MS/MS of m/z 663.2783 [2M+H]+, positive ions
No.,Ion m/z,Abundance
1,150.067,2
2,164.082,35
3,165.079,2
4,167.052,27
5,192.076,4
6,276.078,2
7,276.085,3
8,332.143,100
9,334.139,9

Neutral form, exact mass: 331.1354. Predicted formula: C17H21N3O2S. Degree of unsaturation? 9. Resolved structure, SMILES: c1(C(C)(C)C)ccc(C(=O)N2CCc3nn(C)c(=O)cc3C2)s1. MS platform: Bruker timsTOF Pro 2. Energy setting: 60 eV. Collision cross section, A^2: 258.4.
